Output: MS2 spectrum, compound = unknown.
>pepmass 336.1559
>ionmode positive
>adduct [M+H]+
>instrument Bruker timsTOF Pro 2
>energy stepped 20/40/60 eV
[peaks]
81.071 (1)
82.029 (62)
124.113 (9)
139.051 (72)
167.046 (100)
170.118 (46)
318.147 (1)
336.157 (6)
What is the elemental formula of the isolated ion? C16H22N3O5+
Composition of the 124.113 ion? C8H14N+
Assign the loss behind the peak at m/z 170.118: C7H6N2O3
Formula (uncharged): C16H21N3O5
How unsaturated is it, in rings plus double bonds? 8
Structure, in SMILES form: Cn1c(=O)ccn(CC(=O)N2C(C(=O)O)CC3CCCCC32)c1=O
